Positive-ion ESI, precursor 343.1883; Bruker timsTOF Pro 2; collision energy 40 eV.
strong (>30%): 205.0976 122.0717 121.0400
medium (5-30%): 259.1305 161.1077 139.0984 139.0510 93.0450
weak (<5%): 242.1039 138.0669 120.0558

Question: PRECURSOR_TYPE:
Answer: [M+H]+
Question: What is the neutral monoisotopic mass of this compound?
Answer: 342.1804
Question: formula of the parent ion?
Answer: C17H23N6O2+
Question: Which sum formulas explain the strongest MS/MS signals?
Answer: 259.1305 C12H15N6O+; 205.0976 C11H13N2O2+; 161.1077 C10H13N2+; 139.0984 C6H11N4+; 122.0717 C6H8N3+; 121.0400 C6H5N2O+; 120.0558 C6H6N3+; 93.0450 C5H5N2+
Question: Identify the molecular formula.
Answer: C17H22N6O2
Question: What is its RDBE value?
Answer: 10
Question: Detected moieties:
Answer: amide; pyridine
Question: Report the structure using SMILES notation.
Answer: CC(C)(C)C(=O)Nc1ccncc1C(=O)NC1CCCn2ncnc21
